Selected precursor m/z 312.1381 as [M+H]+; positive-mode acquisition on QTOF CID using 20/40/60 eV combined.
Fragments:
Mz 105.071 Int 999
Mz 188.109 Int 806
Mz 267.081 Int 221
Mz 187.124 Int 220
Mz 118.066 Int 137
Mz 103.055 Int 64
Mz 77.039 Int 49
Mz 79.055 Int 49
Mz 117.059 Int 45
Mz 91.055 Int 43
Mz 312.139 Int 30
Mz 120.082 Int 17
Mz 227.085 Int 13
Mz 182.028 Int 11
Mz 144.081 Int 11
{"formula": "C14H21N3O3S", "smiles": "CN(C)S(=O)(=O)NCc1ccccc1CN1CCCC1=O"}
